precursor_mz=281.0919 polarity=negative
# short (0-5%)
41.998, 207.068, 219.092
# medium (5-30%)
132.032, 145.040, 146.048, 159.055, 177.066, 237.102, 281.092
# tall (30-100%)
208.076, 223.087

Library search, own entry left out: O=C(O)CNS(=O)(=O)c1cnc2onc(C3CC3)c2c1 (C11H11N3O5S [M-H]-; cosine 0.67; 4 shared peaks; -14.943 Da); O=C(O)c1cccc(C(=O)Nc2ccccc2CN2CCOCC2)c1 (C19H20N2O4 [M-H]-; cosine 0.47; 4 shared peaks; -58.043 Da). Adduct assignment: [M-H]-. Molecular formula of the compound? C16H14N2O3. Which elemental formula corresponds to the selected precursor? C16H13N2O3-. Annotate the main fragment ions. 237.102 C15H13N2O-, 223.087 C14H11N2O-, 208.076 C14H10NO-, 159.055 C9H7N2O-, 132.032 C7H4N2O-. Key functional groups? carboxylic acid; benzene ring; pyrazole. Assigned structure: O=C(O)COc1nn(Cc2ccccc2)c2ccccc12. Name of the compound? bendazac. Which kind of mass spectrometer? Orbitrap ID-X. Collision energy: NCE 15%.
